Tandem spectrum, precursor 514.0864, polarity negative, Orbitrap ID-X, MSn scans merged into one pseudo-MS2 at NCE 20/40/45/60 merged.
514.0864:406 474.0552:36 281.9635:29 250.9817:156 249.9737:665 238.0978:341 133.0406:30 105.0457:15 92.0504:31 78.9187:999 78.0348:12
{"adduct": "[M-H]-", "formula": "C26H22BrN5O2", "rdbe": "18", "smiles": "c1(CN(CC#C)c2ccc(C(=O)NCc3cccnc3)cc2)cc2c(=O)nc(C)[nH]c2cc1Br"}
